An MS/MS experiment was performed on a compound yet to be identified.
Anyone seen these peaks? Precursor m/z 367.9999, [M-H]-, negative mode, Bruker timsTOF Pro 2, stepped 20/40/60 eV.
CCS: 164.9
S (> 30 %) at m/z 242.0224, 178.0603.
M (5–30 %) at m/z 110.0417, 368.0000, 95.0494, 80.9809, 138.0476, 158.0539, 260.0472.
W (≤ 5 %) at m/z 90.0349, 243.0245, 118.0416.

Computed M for [M-H]-: 367.9999 + 1.0073 = 369.0072
Of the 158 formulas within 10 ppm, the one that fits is C11H10F3N3O4S2 (+1.9 ppm, RDBE 7).
Subformula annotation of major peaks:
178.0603 C6H7F3N3-, loss of C5H2O4S2
158.0539 C6H6F2N3-, loss of C5H3FO4S2
138.0476 C6H5FN3-, loss of C5H4F2O4S2
80.9809 C4HS-, loss of C7H8F3N3O4S
Annotated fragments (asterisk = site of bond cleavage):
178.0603 *Nc1cc(C)n(CC(F)(F)F)n1
80.9809 *c1csc(*)c1
The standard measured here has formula C11H10F3N3O4S2 and structure Cc1cc(NS(=O)(=O)c2cc(C(=O)O)cs2)nn1CC(F)(F)F.
